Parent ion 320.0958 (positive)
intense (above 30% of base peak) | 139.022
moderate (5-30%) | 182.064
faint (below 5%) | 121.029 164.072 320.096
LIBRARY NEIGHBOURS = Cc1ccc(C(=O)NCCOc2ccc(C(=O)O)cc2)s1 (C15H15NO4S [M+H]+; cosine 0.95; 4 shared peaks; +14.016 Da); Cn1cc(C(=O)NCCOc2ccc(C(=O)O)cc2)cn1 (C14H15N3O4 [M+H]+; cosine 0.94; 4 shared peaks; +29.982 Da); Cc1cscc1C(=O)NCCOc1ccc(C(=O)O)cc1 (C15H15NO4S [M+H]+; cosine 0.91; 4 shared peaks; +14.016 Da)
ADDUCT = [M+H]+
FORMULA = C16H17NO4S
NAME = 4-{2-[(2,5-dimethylthiophen-3-yl)formamido]ethoxy}benzoic acid
SMILES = Cc1cc(C(=O)NCCOc2ccc(C(=O)O)cc2)c(C)s1
INSTRUMENT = Bruker timsTOF Pro 2
COLLISION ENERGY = 20 eV
CCS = 179.8
